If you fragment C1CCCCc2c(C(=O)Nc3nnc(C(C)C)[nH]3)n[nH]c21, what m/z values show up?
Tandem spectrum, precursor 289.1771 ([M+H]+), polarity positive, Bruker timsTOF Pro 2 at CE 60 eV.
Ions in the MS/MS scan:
163.087 (100, C9H11N2O+), 135.092 (72, C8H11N2+), 91.055 (61), 93.058 (58, C6H7N+), 108.082 (53), 80.050 (48), 119.062 (42, C7H7N2+), 107.062 (40, C6H7N2+), 94.066 (40), 81.046 (38, C4H5N2+), 120.069 (31, C7H8N2+), 116.050 (26, C8H6N+), 118.066 (26, C8H8N+), 127.099 (18, C5H11N4+), 95.073 (18), 77.039 (17), 112.075 (13), 117.058 (12, C8H7N+), 81.071 (12), 106.066 (12, C7H8N+)
